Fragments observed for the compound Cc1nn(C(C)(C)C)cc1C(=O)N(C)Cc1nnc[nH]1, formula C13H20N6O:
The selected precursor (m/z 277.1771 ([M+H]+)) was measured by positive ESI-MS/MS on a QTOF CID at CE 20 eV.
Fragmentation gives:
strong (>30%): 165.1031 [C9H13N2O+] 109.0404 [C5H5N2O+]
medium (5-30%): 277.1777 [C13H21N6O+] 221.1151 [C9H13N6O+] 113.0827 [C4H9N4+]
